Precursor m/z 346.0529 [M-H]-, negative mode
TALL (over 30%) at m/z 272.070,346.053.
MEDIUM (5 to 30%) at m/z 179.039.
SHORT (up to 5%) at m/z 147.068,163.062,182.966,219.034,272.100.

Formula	C15H14ClN5OS
Fragments	219.034 C9H7N4OS-; 179.039 C7H7N4S-
Groups	amide, thioether, benzene ring, pyrimidine, aryl chloride
Smiles	c1cc(NC(=O)CSc2nc3nc(C)cc(C)n3n2)ccc1Cl
Instrument	Orbitrap ID-X
Collision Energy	NCE 20%
